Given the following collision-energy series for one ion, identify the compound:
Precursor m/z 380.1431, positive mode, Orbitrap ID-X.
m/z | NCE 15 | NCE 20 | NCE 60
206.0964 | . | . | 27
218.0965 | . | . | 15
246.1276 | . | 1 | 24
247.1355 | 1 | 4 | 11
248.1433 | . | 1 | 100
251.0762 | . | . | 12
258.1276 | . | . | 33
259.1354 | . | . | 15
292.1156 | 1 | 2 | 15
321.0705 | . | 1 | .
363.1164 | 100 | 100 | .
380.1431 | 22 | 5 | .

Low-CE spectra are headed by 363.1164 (C21H19N2O2S+); high-CE spectra are headed by 248.1433 (C18H18N+).
{"adduct": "[M+H]+", "fragments": "363.1164 C21H19N2O2S+, 292.1156 C19H18NS+, 259.1354 C19H17N+, 258.1276 C19H16N+, 251.0762 C16H13NS+, 248.1433 C18H18N+, 247.1355 C18H17N+, 246.1276 C18H16N+", "formula": "C21H21N3O2S", "class": "Piperidines / Phenylpiperidines", "smiles": "NC1CCCN(c2c(C=C3SC(=O)NC3=O)cccc2-c2ccccc2)C1"}
